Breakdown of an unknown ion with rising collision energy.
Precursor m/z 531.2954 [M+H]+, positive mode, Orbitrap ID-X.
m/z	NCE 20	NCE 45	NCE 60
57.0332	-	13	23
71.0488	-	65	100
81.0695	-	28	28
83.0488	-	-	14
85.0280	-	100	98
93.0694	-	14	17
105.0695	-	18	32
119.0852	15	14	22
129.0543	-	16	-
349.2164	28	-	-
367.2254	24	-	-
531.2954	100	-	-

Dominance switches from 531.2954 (C30H43O8+) to 71.0488 (C4H7O+) across the collision energy range.
Question: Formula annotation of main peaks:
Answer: 367.2254 C24H31O3+; 349.2164 C24H29O2+; 129.0543 C6H9O3+; 119.0852 C9H11+; 105.0695 C8H9+; 93.0694 C7H9+; 85.0280 C4H5O2+; 83.0488 C5H7O+
Question: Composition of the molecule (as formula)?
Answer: C30H42O8
Question: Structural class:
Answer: Steroid lactones
Question: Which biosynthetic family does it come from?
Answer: Terpenoids > Steroids > Bufadienolides
Question: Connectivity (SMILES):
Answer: CC1OC(OC2C=C3CCC4C(CCC5(C)C(c6ccc(=O)oc6)CCC45O)C3(C)CC2)C(O)C(O)C1O
Question: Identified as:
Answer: proscillaridin
